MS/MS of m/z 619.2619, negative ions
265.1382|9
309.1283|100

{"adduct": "[2M-H]-", "formula": "C15H22N2O3S", "fragments": "265.1382 C14H21N2OS-", "groups": "carboxylic acid, amide, thiazole", "smiles": "Cc1sc(CNC(=O)CC2CCCC(C)C2)nc1C(=O)O", "instrument": "Bruker timsTOF Pro 2", "collision_energy": "20 eV", "ccs": "242.0"}
